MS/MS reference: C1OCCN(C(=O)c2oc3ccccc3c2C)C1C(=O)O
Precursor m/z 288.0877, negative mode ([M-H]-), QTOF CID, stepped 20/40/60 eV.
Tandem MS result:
103.0549,202; 131.0505,1000; 175.0400,659; 288.0878,78
